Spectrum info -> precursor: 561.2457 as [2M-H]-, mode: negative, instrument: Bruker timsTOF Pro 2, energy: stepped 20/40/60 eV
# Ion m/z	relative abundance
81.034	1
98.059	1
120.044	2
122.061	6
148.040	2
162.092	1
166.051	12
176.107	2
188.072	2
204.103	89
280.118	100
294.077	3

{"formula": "C14H19NO5", "fragments": "280.118 C14H18NO5-, 204.103 C12H14NO2-, 166.051 C8H8NO3-, 122.061 C7H8NO-", "rdbe": "6", "groups": "carboxylic acid, amide, methoxy, furan", "smiles": "COC(C)(C)CC(=O)N1CCc2occc2C1C(=O)O"}
